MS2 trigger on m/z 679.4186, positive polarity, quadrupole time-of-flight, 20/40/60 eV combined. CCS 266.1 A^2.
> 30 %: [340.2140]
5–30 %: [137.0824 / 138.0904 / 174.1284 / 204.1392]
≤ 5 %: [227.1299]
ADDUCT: [2M+H]+
NEUTRAL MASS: 339.2059
FORMULA: C19H25N5O
FRAGMENTS: 340.2140 C19H26N5O+; 204.1392 C13H18NO+; 174.1284 C12H16N+; 138.0904 C8H12NO+; 137.0824 C6H9N4+
RDBE: 10
SMILES: C1CCCCN1C(=O)C(c1ccccc1)N1CCn2c(C)nnc2C1
